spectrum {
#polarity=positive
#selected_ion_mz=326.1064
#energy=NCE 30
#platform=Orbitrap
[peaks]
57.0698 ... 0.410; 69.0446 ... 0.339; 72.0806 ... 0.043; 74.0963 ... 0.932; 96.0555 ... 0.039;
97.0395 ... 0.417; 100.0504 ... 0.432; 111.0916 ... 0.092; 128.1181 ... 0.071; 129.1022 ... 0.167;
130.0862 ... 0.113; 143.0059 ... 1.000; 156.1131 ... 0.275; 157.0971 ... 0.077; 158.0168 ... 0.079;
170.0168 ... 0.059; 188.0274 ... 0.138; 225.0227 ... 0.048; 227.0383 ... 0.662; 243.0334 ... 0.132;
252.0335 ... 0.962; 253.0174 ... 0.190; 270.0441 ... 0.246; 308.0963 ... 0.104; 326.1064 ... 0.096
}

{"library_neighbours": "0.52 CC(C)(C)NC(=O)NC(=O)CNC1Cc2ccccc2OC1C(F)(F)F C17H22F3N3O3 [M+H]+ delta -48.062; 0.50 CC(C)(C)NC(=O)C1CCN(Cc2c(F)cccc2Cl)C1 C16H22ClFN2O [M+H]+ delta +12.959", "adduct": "[M+H]+", "formula": "C15H17ClFN3O2", "fragments": "252.0335 C11H8ClFN3O+; 227.0383 C10H9ClFN2O+; 143.0059 C7H5ClF+; 100.0504 C3H6N3O+; 74.0963 C4H12N+", "smiles": "CCCCNC(=O)Cc1noc(Cc2ccc(F)cc2Cl)n1"}
